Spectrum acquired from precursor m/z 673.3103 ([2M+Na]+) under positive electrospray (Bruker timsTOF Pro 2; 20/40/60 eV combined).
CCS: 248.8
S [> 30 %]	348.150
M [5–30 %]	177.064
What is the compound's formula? C16H21F2N3O2
Peak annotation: 177.064 C7H10N2NaO2+
Which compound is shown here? 1-[1-(2,5-difluorophenyl)ethyl]-1-methyl-3-[2-oxo-2-(pyrrolidin-1-yl)ethyl]urea
Suggested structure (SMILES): CC(c1cc(F)ccc1F)N(C)C(=O)NCC(=O)N1CCCC1
